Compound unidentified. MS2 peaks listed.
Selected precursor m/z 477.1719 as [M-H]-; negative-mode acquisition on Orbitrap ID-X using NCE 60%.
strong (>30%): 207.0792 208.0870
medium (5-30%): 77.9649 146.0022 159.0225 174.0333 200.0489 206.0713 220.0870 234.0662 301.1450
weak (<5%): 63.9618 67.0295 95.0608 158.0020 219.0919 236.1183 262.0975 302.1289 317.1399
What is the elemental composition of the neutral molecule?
C24H26N6O3S
RDBE:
15
Putative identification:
N-[4-(1H-1,3-BENZODIAZOL-2-YL)PHENYL]-1-[(1-ETHYL-1H-IMIDAZOL-4-YL)SULFONYL]PIPERIDINE-3-CARBOXAMIDE
Top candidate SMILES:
CCn1cnc(S(=O)(=O)N2CCCC(C(=O)Nc3ccc(-c4nc5ccccc5[nH]4)cc3)C2)c1
